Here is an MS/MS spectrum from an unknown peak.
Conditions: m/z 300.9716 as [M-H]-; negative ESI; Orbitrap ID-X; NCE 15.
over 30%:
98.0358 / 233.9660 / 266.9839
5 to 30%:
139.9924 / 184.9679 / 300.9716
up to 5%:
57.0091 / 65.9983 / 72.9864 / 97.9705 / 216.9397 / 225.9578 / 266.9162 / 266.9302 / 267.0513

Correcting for [M-H]-, the parent compound comes out at 300.9716 + 1.0073 = 301.9789 Da.
5 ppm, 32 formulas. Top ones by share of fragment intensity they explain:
C8H4ClFN6O2S -0.1 ppm, 79%
C9H8ClN4O2PS -1.8 ppm, 99%
C10H8Cl2N4OS -2.4 ppm, 99%
Rather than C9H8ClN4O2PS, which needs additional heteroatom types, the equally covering C10H8Cl2N4OS is selected (-2.4 ppm, RDBE 8).
Fragment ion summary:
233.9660 C7H6Cl2N3S-, loss of C3HNO
139.9924 C4H2N3OS-, loss of C6H5Cl2N
98.0358 C3H4N3O-, loss of C7H3Cl2NS
Record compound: iKIX1 [C10H8Cl2N4OS] N#CCC(=O)NNC(=S)Nc1ccc(Cl)c(Cl)c1
Caveat: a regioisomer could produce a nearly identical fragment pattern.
